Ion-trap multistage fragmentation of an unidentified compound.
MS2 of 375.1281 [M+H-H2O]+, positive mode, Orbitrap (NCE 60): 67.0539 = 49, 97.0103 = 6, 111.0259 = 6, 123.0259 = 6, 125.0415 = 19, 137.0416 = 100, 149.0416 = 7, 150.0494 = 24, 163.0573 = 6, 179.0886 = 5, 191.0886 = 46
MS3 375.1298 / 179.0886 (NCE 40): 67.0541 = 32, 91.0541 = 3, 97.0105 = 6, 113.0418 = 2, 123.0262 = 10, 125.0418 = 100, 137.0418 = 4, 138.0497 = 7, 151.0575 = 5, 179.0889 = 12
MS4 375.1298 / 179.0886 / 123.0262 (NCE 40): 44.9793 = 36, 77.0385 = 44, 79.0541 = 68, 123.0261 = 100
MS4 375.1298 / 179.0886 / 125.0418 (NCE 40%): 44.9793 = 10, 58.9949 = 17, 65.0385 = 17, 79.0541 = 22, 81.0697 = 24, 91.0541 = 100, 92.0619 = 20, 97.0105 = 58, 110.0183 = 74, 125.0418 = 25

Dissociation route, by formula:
C20H24ClN2OS+, minus C9H9ClN2O gives C11H15S+, minus C4H8 gives C7H7S+
C20H24ClN2OS+, minus C9H9ClN2O gives C11H15S+, minus C4H6 gives C7H9S+
Molecular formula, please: C20H25ClN2O2S
Resolved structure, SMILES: CC(O)c1ccc(C2(CNC(=O)NCc3ccc(Cl)cc3)CCCC2)s1
